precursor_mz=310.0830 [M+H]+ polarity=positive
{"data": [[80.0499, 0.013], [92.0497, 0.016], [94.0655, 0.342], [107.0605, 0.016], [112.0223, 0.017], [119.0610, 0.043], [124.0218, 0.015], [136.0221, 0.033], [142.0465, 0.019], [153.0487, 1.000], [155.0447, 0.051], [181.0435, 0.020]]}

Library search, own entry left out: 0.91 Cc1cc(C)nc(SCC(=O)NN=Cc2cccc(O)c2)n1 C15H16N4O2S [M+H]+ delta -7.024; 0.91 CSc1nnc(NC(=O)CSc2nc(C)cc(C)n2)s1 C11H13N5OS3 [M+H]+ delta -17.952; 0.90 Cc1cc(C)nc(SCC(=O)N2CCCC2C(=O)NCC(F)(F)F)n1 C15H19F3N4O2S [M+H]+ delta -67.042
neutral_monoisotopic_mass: 309.0747
Candidate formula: C14H13F2N3OS
Elucidated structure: Cc1cc(C)nc(SCC(=O)Nc2ccc(F)c(F)c2)n1
MS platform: Bruker timsTOF Pro 2
Which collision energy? 40 eV
Collision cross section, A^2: 170.9
